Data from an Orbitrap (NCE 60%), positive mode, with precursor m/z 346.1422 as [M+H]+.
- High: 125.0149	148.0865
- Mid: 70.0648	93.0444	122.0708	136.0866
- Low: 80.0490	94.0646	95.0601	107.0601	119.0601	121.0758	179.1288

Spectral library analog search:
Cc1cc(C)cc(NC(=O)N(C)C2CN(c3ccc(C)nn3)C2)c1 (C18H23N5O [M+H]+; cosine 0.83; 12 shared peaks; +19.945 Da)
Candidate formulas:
C17H20ClN5O (-2.1 ppm), C13H29FNO2PS2 (-3.5 ppm), C10H16F5N7O (+3.7 ppm); 34 CHNOPSFCl formulas within 5 ppm
MolecularFormula:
C17H20ClN5O
Main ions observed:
148.0865 C8H10N3+, 136.0866 C7H10N3+, 125.0149 C7H6Cl+, 122.0708 C6H8N3+, 70.0648 C4H8N+
Any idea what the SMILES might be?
Cc1ccc(N2CC(N(C)C(=O)NCc3ccc(Cl)cc3)C2)nn1
